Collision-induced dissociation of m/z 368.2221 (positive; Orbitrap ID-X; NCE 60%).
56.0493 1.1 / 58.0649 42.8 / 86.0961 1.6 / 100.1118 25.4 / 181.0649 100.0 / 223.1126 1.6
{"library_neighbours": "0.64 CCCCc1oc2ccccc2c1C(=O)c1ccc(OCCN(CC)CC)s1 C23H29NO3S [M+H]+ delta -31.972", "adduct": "[M]+", "formula": "C23H30NO3+", "fragments": "181.0649 C13H9O+; 100.1118 C6H14N+", "smiles": "CC(C)[N+](C)(CCOC(=O)C1c2ccccc2Oc2ccccc21)C(C)C", "name": "propantheline"}
